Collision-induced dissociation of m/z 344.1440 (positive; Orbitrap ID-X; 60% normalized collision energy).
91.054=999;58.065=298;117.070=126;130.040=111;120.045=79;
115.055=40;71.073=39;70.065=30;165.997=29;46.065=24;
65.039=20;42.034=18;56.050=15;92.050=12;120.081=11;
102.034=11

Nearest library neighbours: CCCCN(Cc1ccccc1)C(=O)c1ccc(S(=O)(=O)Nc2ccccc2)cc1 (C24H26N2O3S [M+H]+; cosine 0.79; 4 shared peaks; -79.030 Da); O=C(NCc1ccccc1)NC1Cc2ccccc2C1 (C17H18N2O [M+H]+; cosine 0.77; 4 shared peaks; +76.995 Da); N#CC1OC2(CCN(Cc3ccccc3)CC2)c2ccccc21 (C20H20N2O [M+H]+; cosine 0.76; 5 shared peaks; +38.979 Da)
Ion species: [M+H]+
Which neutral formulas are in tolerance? C13H16F3N7O (-0.3 ppm), C10H23ClFN7OS (+2.9 ppm), C18H21N3O2S (+3.7 ppm), C10H17N9O5 (+4.3 ppm), C17H23ClFNO3 (+4.9 ppm); 29 CHNOPSFCl formulas within 5 ppm
Which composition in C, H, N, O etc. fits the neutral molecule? C18H21N3O2S
What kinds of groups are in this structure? tertiary amine; nitrile; sulfonamide; benzene ring
Best-matching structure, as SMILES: CN(C)CC(Cc1ccccc1)NS(=O)(=O)c1ccc(C#N)cc1
